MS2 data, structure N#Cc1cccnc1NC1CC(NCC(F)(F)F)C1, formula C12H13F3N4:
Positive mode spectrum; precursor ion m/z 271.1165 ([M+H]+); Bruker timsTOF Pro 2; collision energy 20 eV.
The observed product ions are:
<peaks>
110.0217 / 20 [C3H3F3N+]
120.0561 / 5 [C6H6N3+]
130.0413 / 2 [C7H4N3+]
145.0765 / 5 [C9H9N2+]
146.0720 / 10 [C8H8N3+]
152.0686 / 100 [C6H9F3N+]
155.0609 / 3 [C10H7N2+]
172.0875 / 87 [C10H10N3+]
271.1169 / 26 [C12H14F3N4+]
</peaks>
Ion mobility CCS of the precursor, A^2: 155.6
